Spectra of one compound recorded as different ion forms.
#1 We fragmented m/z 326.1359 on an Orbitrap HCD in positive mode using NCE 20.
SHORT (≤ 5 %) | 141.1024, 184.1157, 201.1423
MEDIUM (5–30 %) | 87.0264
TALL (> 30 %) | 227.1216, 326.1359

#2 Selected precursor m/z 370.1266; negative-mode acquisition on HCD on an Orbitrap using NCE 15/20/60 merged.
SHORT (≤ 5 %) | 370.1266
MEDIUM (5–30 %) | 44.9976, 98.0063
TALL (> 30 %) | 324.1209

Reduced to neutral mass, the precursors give 325.1286 from 326.1359 as [M+H]+; 325.1284 from 370.1266 as [M+HCOO]-.
Neutral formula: C15H23N3OS2. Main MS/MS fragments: from the [M+H]+ precursor, 227.1216 C11H19N2OS+; 87.0264 C4H7S+. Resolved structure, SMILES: O=C(NCC1CCN(C2CCSC2)CC1)Nc1cccs1.
